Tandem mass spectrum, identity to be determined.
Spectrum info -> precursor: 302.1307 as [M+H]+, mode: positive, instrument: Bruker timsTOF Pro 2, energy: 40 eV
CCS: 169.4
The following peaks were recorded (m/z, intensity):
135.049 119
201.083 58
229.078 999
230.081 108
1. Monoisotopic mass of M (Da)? 301.1227
2. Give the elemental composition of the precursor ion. C16H17FN3O2+
3. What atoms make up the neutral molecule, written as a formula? C16H16FN3O2
4. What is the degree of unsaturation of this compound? 10
5. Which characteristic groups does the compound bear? amide, alcohol, benzene ring, pyrazole, aryl fluoride
6. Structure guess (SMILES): O=C(c1nn(-c2ccccc2F)c2c1CCC2)N1CC(O)C1
7. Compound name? 1-[1-(2-fluorophenyl)-1H,4H,5H,6H-cyclopenta[c]pyrazole-3-carbonyl]azetidin-3-ol
